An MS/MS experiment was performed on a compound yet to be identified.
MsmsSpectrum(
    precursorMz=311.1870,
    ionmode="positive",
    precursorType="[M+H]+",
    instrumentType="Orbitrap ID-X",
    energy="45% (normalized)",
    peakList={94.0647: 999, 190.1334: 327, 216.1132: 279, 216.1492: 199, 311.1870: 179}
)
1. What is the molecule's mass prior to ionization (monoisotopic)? 310.1794
2. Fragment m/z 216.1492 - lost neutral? C5H5NO
3. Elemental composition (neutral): C18H22N4O
4. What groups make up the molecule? amide, benzene ring, imidazole
5. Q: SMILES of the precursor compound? CC(C)Cc1nc2ccc(NC(=O)C(C)n3cccc3)cc2[nH]1
